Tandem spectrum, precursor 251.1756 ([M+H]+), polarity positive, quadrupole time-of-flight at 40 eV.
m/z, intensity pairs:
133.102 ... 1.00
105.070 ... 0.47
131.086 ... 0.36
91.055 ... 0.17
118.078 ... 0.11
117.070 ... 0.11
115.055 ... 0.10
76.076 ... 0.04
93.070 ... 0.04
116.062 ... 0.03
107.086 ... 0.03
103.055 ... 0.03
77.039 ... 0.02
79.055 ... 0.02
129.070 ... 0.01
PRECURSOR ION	C14H23N2O2+
FRAGMENTS	133.102 C10H13+, 131.086 C10H11+, 105.070 C8H9+
DIAGNOSTIC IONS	91.055 = benzyl/tropylium
FORMULA	C14H22N2O2
RDBE	5
GROUPS	alcohol, urea, benzene ring
SMILES	Cc1cccc(C)c1C(C)NC(=O)NCC(C)O
